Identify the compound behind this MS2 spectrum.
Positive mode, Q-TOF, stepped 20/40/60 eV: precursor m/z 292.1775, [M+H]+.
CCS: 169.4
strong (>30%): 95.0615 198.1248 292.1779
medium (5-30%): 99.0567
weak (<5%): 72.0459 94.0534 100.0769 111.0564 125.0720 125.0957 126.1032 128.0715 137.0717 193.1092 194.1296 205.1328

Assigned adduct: [M+H]+. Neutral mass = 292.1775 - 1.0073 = 291.1702 Da.
Formula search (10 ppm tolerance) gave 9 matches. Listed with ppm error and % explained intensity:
C11H22FN5O3 -1.5 ppm, 100%
C14H21N5O2 +2.4 ppm, 100%
C12H26N3O3P -3.3 ppm, 98%
C9H22ClN9 +5.3 ppm, 92%
C11H25N5O2S -9.2 ppm, 97%
Candidate C14H21N5O2 preferred (+2.4 ppm, RDBE 7); candidates such as C11H22FN5O3 achieve the same coverage only with more heteroatom kinds.
Explaining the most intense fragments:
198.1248 C9H16N3O2+, loss of C5H6N2
100.0769 C5H10NO+, loss of C9H12N4O
99.0567 C4H7N2O+, loss of C10H15N3O
95.0615 C5H7N2+, loss of C9H15N3O2
Observed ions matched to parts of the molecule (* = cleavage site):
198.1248 *N(C)C1COCC1Oc1cnn(C)c1
100.0769 *C1COCC1N(*)C
99.0567 *Oc1cnn(C)c1
95.0615 *Cc1n[nH]cc1C
Structure: Cc1c[nH]nc1CN(C)C1COCC1Oc1cnn(C)c1 (C14H21N5O2).
